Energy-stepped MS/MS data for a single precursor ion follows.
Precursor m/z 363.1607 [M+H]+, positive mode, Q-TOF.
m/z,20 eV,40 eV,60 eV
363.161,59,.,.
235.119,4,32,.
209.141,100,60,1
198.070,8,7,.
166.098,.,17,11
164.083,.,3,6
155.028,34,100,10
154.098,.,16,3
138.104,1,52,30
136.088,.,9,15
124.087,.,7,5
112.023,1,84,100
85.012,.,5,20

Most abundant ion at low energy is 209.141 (C10H17N4O+); at high energy it is 112.023 (C5H6NS+).
Write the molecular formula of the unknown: C16H22N6O2S
Compound: 2-[2-(dimethylamino)pyrimidin-4-yl]-N-[2-(1,3-thiazol-4-yl)ethyl]morpholine-4-carboxamide
Proposed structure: C1COC(c2ccnc(N(C)C)n2)CN1C(=O)NCCc1cscn1
